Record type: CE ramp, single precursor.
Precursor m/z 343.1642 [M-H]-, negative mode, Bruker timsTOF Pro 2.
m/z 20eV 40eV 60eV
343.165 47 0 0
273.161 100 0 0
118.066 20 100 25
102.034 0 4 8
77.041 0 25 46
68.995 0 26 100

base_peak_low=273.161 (C16H21N2O2-); base_peak_high=68.995 (CF3-)
1. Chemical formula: C17H23F3N2O2
2. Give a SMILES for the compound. CC(NC(=O)NC1CCC(CO)CC1)(c1ccccc1)C(F)(F)F
